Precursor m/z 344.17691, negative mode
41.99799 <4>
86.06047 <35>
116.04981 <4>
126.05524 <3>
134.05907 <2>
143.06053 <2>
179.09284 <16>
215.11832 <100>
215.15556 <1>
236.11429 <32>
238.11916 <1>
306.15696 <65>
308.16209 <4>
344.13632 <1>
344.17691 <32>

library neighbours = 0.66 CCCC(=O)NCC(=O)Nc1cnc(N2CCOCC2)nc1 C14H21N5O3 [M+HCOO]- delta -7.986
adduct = [M-H]-
neutral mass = 345.1841
formula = C22H23N3O
name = N,N-bis(1H-indol-4-ylmethyl)butanamide
smiles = CCCC(=O)N(Cc1cccc2[nH]ccc12)Cc1cccc2[nH]ccc12
instrument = Orbitrap ID-X
collision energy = merged NCE 20/30/60
